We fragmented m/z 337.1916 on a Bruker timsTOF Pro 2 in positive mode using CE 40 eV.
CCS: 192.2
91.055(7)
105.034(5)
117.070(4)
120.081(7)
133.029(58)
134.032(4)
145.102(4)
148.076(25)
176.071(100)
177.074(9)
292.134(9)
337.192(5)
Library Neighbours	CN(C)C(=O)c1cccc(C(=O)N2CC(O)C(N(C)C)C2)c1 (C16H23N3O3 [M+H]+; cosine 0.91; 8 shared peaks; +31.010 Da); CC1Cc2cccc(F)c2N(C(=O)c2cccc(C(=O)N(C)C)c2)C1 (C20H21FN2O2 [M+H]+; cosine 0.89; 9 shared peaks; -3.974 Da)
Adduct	[M+H]+
Candidate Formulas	C8H23F3N8O3 (-0.6 ppm), C21H24N2O2 (+1.6 ppm), C13H29ClN6S (-5.9 ppm), C19H23F3N2 (+8.9 ppm); 31 CHNOPSFCl formulas within 10 ppm
Formula	C21H24N2O2
Fragments	292.134 C19H18NO2+, 176.071 C10H10NO2+, 148.076 C9H10NO+, 133.029 C8H5O2+, 91.055 C7H7+
Neutral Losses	C2H7N (dimethylamine or ethylamine) to 292.134
Rdbe	11
Smiles	CN(C)C(=O)c1cccc(C(=O)N2CCC(c3ccccc3)CC2)c1
